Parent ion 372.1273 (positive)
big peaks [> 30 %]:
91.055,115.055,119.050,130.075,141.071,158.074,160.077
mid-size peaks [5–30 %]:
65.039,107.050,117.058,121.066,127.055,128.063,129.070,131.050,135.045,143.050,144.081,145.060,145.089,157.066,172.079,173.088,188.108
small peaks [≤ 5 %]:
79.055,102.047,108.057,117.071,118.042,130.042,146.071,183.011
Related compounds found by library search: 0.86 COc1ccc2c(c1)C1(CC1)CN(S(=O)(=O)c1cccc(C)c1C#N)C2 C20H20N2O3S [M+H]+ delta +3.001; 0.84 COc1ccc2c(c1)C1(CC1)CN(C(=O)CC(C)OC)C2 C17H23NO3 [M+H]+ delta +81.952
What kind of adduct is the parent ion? [M+H]+
From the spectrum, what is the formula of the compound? C20H21NO4S
Major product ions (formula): 158.074 C11H10O+; 115.055 C9H7+; 91.055 C7H7+
Any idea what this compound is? 2'-(2,3-dihydro-1-benzofuran-7-sulfonyl)-6'-methoxy-2',3'-dihydro-1'H-spiro[cyclopropane-1,4'-isoquinoline]
Assigned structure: COc1ccc2c(c1)C1(CC1)CN(S(=O)(=O)c1cccc3c1OCC3)C2
Instrument: Bruker timsTOF Pro 2
Collision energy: 60 eV
Collision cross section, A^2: 182.2
